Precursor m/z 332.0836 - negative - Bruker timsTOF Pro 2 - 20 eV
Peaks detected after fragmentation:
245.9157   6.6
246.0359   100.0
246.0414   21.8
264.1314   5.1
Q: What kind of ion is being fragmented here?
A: [M-H]-
Q: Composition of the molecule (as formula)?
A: C13H20ClN3O3S
Q: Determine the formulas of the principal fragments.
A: 246.0359 C10H13ClNO2S-
Q: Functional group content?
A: amide, primary amine, sulfonamide, benzene ring, aryl chloride
Q: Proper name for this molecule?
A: N-(2-aminoethyl)-2-chloro-5-[methyl(propan-2-yl)sulfamoyl]benzamide
Q: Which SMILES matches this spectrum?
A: CC(C)N(C)S(=O)(=O)c1ccc(Cl)c(C(=O)NCCN)c1
